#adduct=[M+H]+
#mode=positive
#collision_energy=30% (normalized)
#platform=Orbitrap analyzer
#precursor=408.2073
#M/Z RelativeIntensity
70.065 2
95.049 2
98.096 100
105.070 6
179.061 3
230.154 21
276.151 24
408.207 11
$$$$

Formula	C24H26FN3O2
Smiles	Cc1cccc(CC(=O)N2CCC(Cn3c(C)nc4cc(F)ccc4c3=O)CC2)c1
